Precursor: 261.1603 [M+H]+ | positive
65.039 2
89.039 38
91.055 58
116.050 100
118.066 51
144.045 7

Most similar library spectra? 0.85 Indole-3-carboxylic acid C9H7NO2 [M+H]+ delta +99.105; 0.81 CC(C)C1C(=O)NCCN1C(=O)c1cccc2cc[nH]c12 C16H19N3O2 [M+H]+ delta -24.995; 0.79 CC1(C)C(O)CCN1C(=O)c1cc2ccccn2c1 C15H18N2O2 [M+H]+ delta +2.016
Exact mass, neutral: 260.1525
Possible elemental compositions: C8H20N8S (-0.5 ppm), C15H20N2O2 (+2.1 ppm), C12H21FN2O3 (-2.3 ppm), C14H25ClO2 (-4.9 ppm), C10H21ClN6 (+5.4 ppm); 8 CHNOPSFCl formulas within 10 ppm
Formula: C15H20N2O2
Peak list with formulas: 144.045 C9H6NO+, 118.066 C8H8N+, 116.050 C8H6N+
Can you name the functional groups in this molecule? amide, alcohol, benzene ring, indole
SMILES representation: CC(C)C(C)(CO)NC(=O)c1ccc2[nH]ccc2c1
Instrument: Bruker timsTOF Pro 2
CE: 60 eV
Collision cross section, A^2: 162.6
